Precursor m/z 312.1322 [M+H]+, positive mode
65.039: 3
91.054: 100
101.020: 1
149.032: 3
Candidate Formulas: C15H16F3N3O (+1.2 ppm), C13H21F3NO2P (-4.1 ppm), C12H17N5O5 (+6.3 ppm), C8H19FN7O3P (-7.0 ppm); 36 CHNOPSFCl formulas within 10 ppm
Formula: C15H16F3N3O
Fragments: 149.032 C5H4F3N2+, 91.054 C7H7+
Groups: amide; benzene ring; pyrazole; trifluoromethyl
Name: N-(2-phenylpropyl)-2-[3-(trifluoromethyl)-1H-pyrazol-1-yl]acetamide
Smiles: CC(CNC(=O)Cn1ccc(C(F)(F)F)n1)c1ccccc1
Instrument: Bruker timsTOF Pro 2
Collision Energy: 60 eV
Ccs: 169.9
